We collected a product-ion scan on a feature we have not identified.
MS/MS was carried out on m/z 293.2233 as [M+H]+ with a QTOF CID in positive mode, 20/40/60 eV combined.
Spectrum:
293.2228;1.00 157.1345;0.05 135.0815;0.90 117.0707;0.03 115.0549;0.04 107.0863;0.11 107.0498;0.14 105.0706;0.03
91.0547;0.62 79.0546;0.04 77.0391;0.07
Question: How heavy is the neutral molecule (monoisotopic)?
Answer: 292.2151
Question: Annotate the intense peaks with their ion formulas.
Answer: 135.0815 C9H11O+; 107.0498 C7H7O+; 91.0547 C7H7+
Question: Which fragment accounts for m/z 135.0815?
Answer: C9H11O+
Question: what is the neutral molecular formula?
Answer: C17H28N2O2
Question: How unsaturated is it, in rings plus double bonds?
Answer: 5
Question: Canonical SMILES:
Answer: CCOc1ccccc1CN1CCN(CCCO)C(C)C1
